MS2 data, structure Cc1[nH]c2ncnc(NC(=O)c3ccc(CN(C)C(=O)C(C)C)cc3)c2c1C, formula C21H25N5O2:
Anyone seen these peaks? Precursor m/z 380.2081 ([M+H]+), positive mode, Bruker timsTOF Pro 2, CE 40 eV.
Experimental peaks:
tall (> 30 %): m/z 148.0761 218.1182
medium (5–30 %): m/z 146.0717
short (≤ 5 %): m/z 105.0337 120.0813 133.0523 164.0821 190.1226 217.1336 251.1293 279.1239 380.2085
